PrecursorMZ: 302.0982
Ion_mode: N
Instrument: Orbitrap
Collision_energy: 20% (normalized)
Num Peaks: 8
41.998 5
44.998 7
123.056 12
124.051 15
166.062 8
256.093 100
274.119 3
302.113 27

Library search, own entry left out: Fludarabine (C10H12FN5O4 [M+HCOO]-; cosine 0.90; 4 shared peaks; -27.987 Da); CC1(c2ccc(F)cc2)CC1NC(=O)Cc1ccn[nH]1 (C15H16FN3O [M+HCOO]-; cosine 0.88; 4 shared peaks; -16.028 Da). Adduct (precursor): [M+HCOO]-. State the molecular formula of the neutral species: C10H15N3O5. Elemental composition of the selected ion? C11H16N3O7-. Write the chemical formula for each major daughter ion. 256.093 C10H14N3O5-; 166.062 C7H8N3O2-; 124.051 C5H6N3O-; 123.056 C6H7N2O-; 41.998 CNO-. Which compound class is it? Nucleosides, nucleotides, and analogues > Pyrimidine nucleosides. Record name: 5-Methylcytidine. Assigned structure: Cc1cn(C2OC(CO)C(O)C2O)c(=O)nc1N.
